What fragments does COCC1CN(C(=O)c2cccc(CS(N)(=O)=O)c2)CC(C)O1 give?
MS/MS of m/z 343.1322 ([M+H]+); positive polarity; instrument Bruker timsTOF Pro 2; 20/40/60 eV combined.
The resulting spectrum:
89.039 120 C7H5+
90.047 290 C7H6+
91.054 100 C7H7+
106.066 20 C7H8N+
118.042 388 C8H6O+
119.049 170 C8H7O+
134.061 46 C8H8NO+
135.045 28
198.023 999 C8H8NO3S+
311.107 103 C14H19N2O4S+
343.133 383 C15H23N2O5S+
CCS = 175.2
